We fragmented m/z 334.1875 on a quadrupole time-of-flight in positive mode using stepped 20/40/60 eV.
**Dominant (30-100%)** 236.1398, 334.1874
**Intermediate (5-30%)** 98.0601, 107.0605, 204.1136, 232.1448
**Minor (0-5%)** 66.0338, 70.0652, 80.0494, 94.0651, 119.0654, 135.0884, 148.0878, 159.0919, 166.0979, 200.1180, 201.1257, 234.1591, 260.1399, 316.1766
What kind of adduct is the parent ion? [M+H]+
Any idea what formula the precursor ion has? C16H24N5O3+
Annotate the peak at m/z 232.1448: C13H18N3O+
Formula: C16H23N5O3
Substructures: alcohol; methoxy; aniline nitrogen; piperidine; pyrimidine
In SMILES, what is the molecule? O(C)Cc1nc(C)cc(N2CCCC(O)(Cc3nc(C)no3)C2)n1
